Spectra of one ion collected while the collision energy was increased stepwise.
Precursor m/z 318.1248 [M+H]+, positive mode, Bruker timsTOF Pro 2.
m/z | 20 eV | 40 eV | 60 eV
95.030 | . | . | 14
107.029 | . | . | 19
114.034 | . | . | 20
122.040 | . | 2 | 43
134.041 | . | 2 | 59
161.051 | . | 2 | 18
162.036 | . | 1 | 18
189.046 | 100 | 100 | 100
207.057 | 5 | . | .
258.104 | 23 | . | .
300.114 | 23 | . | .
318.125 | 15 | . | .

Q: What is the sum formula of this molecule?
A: C16H16FN3O3
Q: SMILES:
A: O=C(O)CC1CCCN1C(=O)c1cnn(-c2ccccc2F)c1
